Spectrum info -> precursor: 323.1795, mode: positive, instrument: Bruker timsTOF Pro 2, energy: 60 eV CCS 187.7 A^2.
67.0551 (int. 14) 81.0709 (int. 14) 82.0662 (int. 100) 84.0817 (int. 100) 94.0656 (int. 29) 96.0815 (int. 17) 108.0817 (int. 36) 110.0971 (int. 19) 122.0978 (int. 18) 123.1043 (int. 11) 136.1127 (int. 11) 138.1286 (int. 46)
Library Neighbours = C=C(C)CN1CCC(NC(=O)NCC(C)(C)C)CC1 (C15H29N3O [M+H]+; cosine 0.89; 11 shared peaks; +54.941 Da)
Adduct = [M+H]+
Neutral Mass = 322.1715
Candidate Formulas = C17H23F5 (+0.7 ppm), C17H26N2O2S (+2.2 ppm), C17H23FN2O3 (+9.2 ppm); 29 CHNOPSFCl formulas within 10 ppm
Formula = C17H26N2O2S
Groups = sulfone, tertiary amine, aniline nitrogen, benzene ring, piperidine
Smiles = C=C(C)CN1CCC(Nc2ccc(S(=O)(=O)CC)cc2)CC1
Name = N-[4-(ethanesulfonyl)phenyl]-1-(2-methylprop-2-en-1-yl)piperidin-4-amine
